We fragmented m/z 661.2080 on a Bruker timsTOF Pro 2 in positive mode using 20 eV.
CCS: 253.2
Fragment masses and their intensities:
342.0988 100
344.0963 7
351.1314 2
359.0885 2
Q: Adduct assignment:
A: [2M+Na]+
Q: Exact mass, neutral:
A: 319.1090
Q: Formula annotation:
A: C13H21NO6S
